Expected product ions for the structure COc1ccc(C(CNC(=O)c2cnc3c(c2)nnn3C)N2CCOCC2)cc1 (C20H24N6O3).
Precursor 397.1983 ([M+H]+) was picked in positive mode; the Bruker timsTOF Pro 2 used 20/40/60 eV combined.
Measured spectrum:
64.019, 3 | 78.034, 13 | 88.076, 4 | 93.021, 3 |
105.045, 24 | 106.029, 12 | 133.040, 82 | 135.045, 4 |
161.046, 68 | 310.130, 100 | 397.199, 3
CCS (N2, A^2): 202.1
